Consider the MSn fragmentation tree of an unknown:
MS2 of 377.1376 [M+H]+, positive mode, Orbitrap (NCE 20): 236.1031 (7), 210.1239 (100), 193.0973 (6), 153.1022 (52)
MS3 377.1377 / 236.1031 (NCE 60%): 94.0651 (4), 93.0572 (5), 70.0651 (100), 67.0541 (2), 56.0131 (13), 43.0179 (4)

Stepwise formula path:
C18H22ClN4O3+, minus C7H8ClN gives C11H14N3O3+
{"formula": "C18H21ClN4O3", "smiles": "Cc1cc(C2CCCN2C(=O)CNC(=O)NCc2ccc(Cl)cc2)no1"}
